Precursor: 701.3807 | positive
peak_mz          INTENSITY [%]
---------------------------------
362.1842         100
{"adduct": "[2M+Na]+", "formula": "C20H25N3O2", "fragments": "362.1842 C20H25N3NaO2+", "instrument": "Bruker timsTOF Pro 2", "collision_energy": "stepped 20/40/60 eV", "ccs": "255.2"}
